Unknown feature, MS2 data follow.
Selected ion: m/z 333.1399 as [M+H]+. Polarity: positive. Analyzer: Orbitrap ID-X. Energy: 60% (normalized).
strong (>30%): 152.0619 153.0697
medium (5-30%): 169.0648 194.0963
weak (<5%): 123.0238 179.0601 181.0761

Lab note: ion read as [M+H]+, so M = 333.1399 - 1.0073 = 332.1326 Da.
Only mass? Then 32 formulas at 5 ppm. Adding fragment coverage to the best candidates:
C21H17FN2O +0.4 ppm, 100%
C11H15F3N8O +1.6 ppm, 100%
C18H18F2N2O2 -3.0 ppm, 100%
C24H16N2 +3.8 ppm, 95%
Explained-intensity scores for C21H17FN2O and C11H15F3N8O are indistinguishable; the molecular formula is C21H17FN2O (+0.4 ppm, RDBE 14).
My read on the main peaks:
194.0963 C14H12N+, loss of C7H6FNO
153.0697 C12H9+, loss of C9H9FN2O
152.0619 C12H8+, loss of C9H10FN2O
123.0238 C7H4FO+, loss of C14H14N2
Cleaved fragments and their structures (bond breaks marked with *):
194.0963 *N=C(C)c1ccc(-c2ccccc2)cc1
153.0697 *c1ccc(-c2ccccc2)cc1
152.0619 *c1ccc(-c2ccccc2)cc1
123.0238 *C(=O)c1cccc(F)c1
Solution: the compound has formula C21H17FN2O and SMILES CC(=NNC(=O)c1cccc(F)c1)c1ccc(-c2ccccc2)cc1.
